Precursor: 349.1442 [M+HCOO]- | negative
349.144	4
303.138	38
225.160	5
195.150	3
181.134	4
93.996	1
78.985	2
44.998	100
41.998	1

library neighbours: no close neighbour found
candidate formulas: C13H21F5O2 (-0.6 ppm), C13H24N2O4S (+1.0 ppm), C21H20O2 (-1.1 ppm), C14H20N6S (-3.3 ppm); 15 CHNOPSFCl formulas within 5 ppm
formula: C13H24N2O4S
fragments: 303.138 C13H23N2O4S-, 225.160 C12H21N2O2-, 181.134 C10H17N2O-
neutral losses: CH2O2 (formic acid from the adduct) to 303.138
smiles: CC1CC(C(=O)NC2CCCN(S(C)(=O)=O)C2)CCO1
instrument: Orbitrap ID-X
collision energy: merged NCE 15/20/60
